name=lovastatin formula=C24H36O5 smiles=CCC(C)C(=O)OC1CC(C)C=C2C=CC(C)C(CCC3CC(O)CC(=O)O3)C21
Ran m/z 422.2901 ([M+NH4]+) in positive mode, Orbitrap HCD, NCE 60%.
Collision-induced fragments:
143.086  100 = C11H11+
173.133  67 = C13H17+
199.149  58 = C15H19+
131.086  52 = C10H11+
145.101  52 = C11H13+
159.117  45 = C12H15+
169.102  43 = C13H13+
157.101  41 = C12H13+
105.070  39 = C8H9+
171.117  34 = C13H15+
183.117  33 = C14H15+
79.054  32 = C6H7+
81.070  32 = C6H9+
225.164  31 = C17H21+
155.086  22 = C12H11+
119.086  21 = C9H11+
158.109  21 = C12H14+
107.086  19 = C8H11+
197.133  17 = C15H17+
93.070  17 = C7H9+
